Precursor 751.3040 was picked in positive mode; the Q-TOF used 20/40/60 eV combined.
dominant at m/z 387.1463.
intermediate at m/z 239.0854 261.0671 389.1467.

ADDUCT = [2M+Na]+
FORMULA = C17H24N4O3S
SMILES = CCCCc1noc(CN2CCc3ccc(S(=O)(=O)NCC)cc32)n1
